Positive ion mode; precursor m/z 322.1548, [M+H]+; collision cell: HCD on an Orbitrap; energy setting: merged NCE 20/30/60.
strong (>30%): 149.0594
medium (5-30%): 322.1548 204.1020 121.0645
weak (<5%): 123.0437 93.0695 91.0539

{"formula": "C19H19N3O2", "smiles": "c1ccc2c(c1)ncn2C1CN(Cc2ccc3c(c2)OCCO3)C1"}
